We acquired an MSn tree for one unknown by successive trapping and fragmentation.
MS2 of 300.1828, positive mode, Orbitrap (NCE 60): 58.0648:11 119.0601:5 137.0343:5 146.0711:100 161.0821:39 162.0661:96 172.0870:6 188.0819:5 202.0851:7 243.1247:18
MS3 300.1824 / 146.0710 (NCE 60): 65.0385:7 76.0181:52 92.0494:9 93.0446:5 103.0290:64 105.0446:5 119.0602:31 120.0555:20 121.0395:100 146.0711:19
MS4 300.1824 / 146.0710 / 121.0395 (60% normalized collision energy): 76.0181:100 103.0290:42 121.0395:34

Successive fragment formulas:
C16H22N5O+, minus C8H14N2O gives C8H8N3+
Precursor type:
[M+H]+
Predicted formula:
C16H21N5O
Top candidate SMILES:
CN1CCN(c2ccc(-c3noc(CC4CC4)n3)cn2)CC1
